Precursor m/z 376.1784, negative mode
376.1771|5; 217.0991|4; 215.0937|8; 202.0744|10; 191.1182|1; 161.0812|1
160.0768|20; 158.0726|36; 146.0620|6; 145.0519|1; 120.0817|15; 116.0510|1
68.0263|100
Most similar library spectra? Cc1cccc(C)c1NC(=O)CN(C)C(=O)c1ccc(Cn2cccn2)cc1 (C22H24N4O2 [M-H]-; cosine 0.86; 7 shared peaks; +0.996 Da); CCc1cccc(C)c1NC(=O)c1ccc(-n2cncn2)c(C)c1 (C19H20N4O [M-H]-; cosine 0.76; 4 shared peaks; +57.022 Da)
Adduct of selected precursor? [M-H]-
Mass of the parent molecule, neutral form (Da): 377.1852
Elemental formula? C21H23N5O2
Q: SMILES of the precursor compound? Cc1cccc(NC(=O)CN(C)C(=O)c2ccc(Cn3cncn3)cc2)c1C
Which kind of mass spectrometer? Bruker timsTOF Pro 2
Which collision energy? 40 eV
CCS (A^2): 200.5
